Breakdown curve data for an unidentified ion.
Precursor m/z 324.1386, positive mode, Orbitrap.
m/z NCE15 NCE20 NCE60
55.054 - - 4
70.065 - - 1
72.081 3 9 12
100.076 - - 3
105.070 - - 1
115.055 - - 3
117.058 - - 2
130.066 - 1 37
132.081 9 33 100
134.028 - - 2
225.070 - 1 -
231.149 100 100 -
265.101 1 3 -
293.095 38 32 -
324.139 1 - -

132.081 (C9H10N+) becomes the base peak at high energy, while 231.149 (C14H19N2O+) holds that role at low energy.
How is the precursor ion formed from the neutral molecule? [M+H]+
What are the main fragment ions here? 293.095 C14H17N2O3S+; 231.149 C14H19N2O+; 132.081 C9H10N+; 130.066 C9H8N+; 72.081 C4H10N+
Predicted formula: C15H21N3O3S
Molecular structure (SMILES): CNS(=O)(=O)N1Cc2ccccc2CC1C(=O)N1CCCC1
Substance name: N-methyl-3-(pyrrolidine-1-carbonyl)-1,2,3,4-tetrahydroisoquinoline-2-sulfonamide
